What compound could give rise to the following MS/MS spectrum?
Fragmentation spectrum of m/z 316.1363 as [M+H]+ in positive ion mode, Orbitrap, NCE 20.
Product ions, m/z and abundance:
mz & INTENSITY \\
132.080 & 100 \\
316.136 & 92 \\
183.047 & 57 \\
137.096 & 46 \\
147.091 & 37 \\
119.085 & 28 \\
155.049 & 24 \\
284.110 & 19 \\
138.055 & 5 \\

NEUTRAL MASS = 315.1293
PRECURSOR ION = C18H22NO2S+
FRAGMENTS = 183.047 C9H11O2S+; 132.080 C9H10N+; 119.085 C9H11+
FORMULA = C18H21NO2S
RDBE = 9
GROUPS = sulfonamide, benzene ring
NAME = 2-[(2,3,4-trimethylphenyl)sulfonyl]-1,2,3,4-tetrahydroisoquinoline
SMILES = Cc1ccc(S(=O)(=O)N2CCc3ccccc3C2)c(C)c1C
